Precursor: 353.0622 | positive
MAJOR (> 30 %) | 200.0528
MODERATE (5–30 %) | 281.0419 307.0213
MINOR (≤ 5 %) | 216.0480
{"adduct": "[M+H]+", "neutral_mass": "352.0551", "formula": "C15H16N2O4S2", "groups": "sulfonamide; carbamate; benzene ring; pyridine", "smiles": "CCOC(=O)NS(=O)(=O)c1cnccc1Sc1cccc(C)c1", "instrument": "Orbitrap ID-X", "collision_energy": "NCE 60"}
